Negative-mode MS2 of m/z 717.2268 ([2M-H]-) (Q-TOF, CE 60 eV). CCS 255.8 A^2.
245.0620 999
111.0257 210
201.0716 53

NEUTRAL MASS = 359.1169
FORMULA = C19H18FNO5
PRECURSOR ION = C38H35F2N2O10-
SMILES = O=C(O)C1COCCN1C(=O)c1cccc(COc2cccc(F)c2)c1
